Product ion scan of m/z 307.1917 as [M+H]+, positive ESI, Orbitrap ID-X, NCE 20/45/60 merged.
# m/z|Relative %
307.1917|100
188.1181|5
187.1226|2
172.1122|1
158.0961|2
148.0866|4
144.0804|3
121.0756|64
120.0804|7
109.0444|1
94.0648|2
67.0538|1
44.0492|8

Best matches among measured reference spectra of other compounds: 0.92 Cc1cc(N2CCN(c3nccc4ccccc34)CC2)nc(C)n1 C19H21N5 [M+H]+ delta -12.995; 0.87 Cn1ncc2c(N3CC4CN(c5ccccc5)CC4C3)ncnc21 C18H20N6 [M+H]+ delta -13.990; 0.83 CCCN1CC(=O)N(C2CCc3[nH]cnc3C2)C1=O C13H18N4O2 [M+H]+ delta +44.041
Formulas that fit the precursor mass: C19H22N4 (-0.1 ppm), C11H23F5N4 (+0.4 ppm), C15H27FO5 (+0.6 ppm), C11H26N6O2S (+2.1 ppm), C18H26O4 (+4.3 ppm); 9 CHNOPSFCl formulas within 5 ppm
What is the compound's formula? C19H22N4
Resolved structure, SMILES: c1ccc(N2CC3CN(c4cc(C5CC5)ncn4)CC3C2)cc1
Which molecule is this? 4-cyclopropyl-6-{5-phenyl-octahydropyrrolo[3,4-c]pyrrol-2-yl}pyrimidine
